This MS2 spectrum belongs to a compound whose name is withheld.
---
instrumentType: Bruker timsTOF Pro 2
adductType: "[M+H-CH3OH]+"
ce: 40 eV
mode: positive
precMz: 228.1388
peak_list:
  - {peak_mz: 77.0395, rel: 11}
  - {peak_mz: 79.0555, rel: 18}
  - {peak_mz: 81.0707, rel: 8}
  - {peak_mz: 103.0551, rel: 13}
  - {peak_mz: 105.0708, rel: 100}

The [M+H-CH3OH]+ assignment implies a neutral mass of 228.1388 + 31.0189 = 259.1577 Da.
Even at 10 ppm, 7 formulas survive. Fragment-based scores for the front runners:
C16H21NO2 +2.0 ppm, 100%
C13H22FNO3 -2.4 ppm, 100%
C6H19F2N7O2 +3.5 ppm, 94%
C9H18FN7O +7.9 ppm, 100%
Coverage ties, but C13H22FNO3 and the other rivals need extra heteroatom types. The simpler C16H21NO2 is right (+2.0 ppm; RDBE 7).
Main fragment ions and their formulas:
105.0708 C8H9+, loss of C7H9NO
103.0551 C8H7+, loss of C7H11NO
81.0707 C6H9+, loss of C9H9NO
79.0555 C6H7+, loss of C9H11NO
77.0395 C6H5+, loss of C9H13NO; phenyl
Substructures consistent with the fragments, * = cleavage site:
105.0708 *Cc1cccc(C*)c1
103.0551 *Cc1cccc(C*)c1
81.0707 *CC1C=CCC1
79.0555 *CC1C=CCC1
Result: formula C16H21NO2, SMILES c1(COC)cccc(CNC(=O)CC2C=CCC2)c1
